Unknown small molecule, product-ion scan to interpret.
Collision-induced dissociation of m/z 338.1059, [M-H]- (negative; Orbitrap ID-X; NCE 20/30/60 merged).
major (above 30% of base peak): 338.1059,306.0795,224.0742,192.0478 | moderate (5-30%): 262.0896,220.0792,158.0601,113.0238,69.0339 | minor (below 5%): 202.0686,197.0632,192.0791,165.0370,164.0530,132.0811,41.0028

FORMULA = C16H21NO5S
GROUPS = carboxylic acid; ester; amide; methoxy; thiophene
SMILES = COC(=O)c1c(NC(=O)CCCC(=O)O)sc2c1CCCCC2
NAME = 5-{[3-(methoxycarbonyl)-5,6,7,8-tetrahydro-4H-cyclohepta[b]thien-2-yl]amino}-5-oxopentanoic acid
